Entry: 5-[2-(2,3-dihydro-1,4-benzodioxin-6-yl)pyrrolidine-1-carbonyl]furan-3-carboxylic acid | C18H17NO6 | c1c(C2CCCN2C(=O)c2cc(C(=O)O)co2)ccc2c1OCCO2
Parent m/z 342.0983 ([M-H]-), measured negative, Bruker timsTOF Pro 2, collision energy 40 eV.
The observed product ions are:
107.0142|6.7% [C6H3O2-] 134.0598|4.4% [C8H8NO-] 135.0447|100.0% [C8H7O2-] 148.0400|14.2% [C8H6NO2-] 174.0558|7.4% [C10H8NO2-] 176.0714|53.0% [C10H10NO2-] 186.0584|17.7% 198.0919|4.3% [C13H12NO-] 199.0757|4.9% [C13H11O2-] 200.0715|6.2% [C12H10NO2-] 202.0511|15.2% [C11H8NO3-] 202.0871|9.1% [C12H12NO2-] 213.0567|4.5% [C13H9O3-] 214.0515|26.0% [C12H8NO3-] 214.0873|21.6% [C13H12NO2-] 230.0462|26.3% [C12H8NO4-] 242.0823|48.0% [C14H12NO3-] 270.0768|4.2% [C15H12NO4-] 270.1137|10.6% [C16H16NO3-] 298.1088|85.8% [C17H16NO4-]
